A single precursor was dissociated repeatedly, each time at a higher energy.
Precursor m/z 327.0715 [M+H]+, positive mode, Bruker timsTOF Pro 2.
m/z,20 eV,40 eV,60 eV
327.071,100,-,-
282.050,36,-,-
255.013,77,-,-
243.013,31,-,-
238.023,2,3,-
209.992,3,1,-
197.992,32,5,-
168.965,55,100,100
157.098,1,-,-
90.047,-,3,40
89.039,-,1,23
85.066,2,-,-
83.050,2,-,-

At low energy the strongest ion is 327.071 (C14H20BrN2O2+), but at high energy 168.965 (C7H6Br+) outgrows it.
What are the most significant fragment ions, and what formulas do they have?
282.050 C13H17BrNO+; 255.013 C10H12BrN2O+; 243.013 C9H12BrN2O+; 197.992 C8H9BrN+; 168.965 C7H6Br+; 90.047 C7H6+; 89.039 C7H5+
Best-fit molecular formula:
C14H19BrN2O2
Structure, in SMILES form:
O1CCC(N(CC(N)=O)Cc2cccc(Br)c2)CC1
Compound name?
2-{[(3-bromophenyl)methyl](oxan-4-yl)amino}acetamide
